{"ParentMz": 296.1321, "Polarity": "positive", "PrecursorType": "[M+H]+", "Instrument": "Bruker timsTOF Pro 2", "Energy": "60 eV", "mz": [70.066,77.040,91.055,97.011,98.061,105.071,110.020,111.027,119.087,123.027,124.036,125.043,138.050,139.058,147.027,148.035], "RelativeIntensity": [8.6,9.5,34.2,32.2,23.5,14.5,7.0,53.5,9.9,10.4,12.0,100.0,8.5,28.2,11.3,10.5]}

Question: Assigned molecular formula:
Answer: C15H21NO3S
Question: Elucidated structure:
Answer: Cc1cc(CCCC(=O)N2CCC(C(=O)O)C2)c(C)s1
